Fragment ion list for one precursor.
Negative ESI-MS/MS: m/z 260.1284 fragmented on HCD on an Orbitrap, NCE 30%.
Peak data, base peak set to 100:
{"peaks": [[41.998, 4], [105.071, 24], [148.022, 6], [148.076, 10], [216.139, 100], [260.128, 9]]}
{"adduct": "[M-H]-", "formula": "C15H19NO3", "smiles": "Cc1cccc(C)c1C(=O)N1CCCC(C(=O)O)C1"}
